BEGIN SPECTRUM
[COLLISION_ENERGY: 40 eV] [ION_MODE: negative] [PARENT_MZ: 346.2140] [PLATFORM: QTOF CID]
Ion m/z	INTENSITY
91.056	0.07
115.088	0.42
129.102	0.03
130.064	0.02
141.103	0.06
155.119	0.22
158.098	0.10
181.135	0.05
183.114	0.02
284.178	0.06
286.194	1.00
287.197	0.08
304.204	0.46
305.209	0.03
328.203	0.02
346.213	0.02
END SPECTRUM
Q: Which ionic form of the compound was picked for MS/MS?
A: [M-H]-
Q: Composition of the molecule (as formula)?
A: C19H29N3O3
Q: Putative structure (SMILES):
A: CC(C)C(NC(C)=O)C(=O)NCC1CC(O)CN1Cc1ccccc1
